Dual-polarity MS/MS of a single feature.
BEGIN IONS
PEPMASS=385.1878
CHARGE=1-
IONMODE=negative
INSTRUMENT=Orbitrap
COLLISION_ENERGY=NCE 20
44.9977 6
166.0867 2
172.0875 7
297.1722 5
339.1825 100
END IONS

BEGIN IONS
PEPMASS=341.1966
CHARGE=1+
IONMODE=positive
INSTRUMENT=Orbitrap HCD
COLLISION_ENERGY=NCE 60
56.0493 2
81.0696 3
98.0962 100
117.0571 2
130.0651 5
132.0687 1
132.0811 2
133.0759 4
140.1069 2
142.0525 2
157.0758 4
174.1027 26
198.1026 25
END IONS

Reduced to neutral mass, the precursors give 340.1896 from 385.1878 as [M+HCOO]-, 340.1893 from 341.1966 as [M+H]+.
Proposed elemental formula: C19H24N4O2
Main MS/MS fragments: from the [M+H]+ precursor, 198.1026 C12H12N3+; 174.1027 C10H12N3+; 157.0758 C10H9N2+; 98.0962 C6H12N+
Exam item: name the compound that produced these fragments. 1-acetamido-N-(5-methyl-1-phenyl-1H-pyrazol-3-yl)cyclohexane-1-carboxamide
Resolved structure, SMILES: CC(=O)NC1(C(=O)Nc2cc(C)n(-c3ccccc3)n2)CCCCC1
